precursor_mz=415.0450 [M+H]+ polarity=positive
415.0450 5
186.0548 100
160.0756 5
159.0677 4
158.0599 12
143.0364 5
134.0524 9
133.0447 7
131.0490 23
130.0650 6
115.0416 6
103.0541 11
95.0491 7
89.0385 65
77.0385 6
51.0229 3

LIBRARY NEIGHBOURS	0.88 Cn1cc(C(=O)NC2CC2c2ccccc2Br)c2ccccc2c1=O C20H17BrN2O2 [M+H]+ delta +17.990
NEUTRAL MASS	414.0379
FORMULA	C20H16BrFN2O2
PRECURSOR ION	C20H17BrFN2O2+
RDBE	13
SMILES	Cn1cc(C(=O)NC2CC2c2ccc(Br)c(F)c2)c2ccccc2c1=O
NAME	N-[(1R,2S)-2-(4-bromo-3-fluorophenyl)cyclopropyl]-2-methyl-1-oxo-1,2-dihydroisoquinoline-4-carboxamide
INSTRUMENT	Orbitrap ID-X, MSn scans merged into one pseudo-MS2
COLLISION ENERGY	NCE 20/40/45/60 merged
